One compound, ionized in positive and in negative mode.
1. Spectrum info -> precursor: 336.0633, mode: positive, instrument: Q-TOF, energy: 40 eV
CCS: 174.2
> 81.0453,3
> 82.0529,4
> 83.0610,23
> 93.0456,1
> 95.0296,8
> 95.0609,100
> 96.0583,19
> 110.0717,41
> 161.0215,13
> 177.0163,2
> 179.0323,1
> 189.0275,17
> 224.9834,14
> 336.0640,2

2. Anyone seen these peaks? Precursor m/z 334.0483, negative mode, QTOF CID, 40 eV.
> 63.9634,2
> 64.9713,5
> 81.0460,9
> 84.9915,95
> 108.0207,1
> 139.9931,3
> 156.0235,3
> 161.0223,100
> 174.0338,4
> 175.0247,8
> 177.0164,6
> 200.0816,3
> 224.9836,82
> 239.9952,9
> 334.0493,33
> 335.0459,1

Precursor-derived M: 335.0560 from 336.0633 as [M+H]+, 335.0556 from 334.0483 as [M-H]-.
FORMULA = C12H12F3N3O3S
FRAGMENTS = from the [M+H]+ precursor, 224.9834 C7H4F3O3S+, 161.0215 C7H4F3O+, 110.0717 C5H8N3+, 95.0609 C5H7N2+, 83.0610 C4H7N2+
SMILES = Cn1nccc1CNS(=O)(=O)c1ccc(OC(F)(F)F)cc1
